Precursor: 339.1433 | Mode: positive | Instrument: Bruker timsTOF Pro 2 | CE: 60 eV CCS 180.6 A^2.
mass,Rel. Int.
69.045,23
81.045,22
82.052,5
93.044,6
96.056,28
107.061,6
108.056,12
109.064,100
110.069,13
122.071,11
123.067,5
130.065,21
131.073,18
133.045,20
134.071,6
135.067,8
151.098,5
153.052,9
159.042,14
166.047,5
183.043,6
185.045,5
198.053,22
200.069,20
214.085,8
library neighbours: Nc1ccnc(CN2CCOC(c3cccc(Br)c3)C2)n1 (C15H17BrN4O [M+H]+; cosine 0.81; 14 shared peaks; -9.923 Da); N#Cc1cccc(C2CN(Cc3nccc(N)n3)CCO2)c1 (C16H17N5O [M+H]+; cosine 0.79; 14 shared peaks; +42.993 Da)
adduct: [M+H]+
neutral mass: 338.1354
formula: C16H17F3N4O
smiles: Nc1ccnc(CN2CCOC(c3ccc(C(F)(F)F)cc3)C2)n1
